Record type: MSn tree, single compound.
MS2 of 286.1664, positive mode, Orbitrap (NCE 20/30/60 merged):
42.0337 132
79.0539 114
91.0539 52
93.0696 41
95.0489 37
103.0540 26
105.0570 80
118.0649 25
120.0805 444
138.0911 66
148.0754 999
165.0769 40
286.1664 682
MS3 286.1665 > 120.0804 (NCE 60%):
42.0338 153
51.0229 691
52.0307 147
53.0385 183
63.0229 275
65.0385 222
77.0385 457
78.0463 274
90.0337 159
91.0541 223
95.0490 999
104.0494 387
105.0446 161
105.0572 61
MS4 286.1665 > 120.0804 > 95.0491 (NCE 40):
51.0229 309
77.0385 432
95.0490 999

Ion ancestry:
C15H20N5O+ -(C7H10N4O)-> C8H10N+
ADDUCT: [M+H]+
FORMULA: C15H19N5O
SMILES: Cc1nnc(NC(=O)c2cccc(N(C)C)c2)n1C1CC1
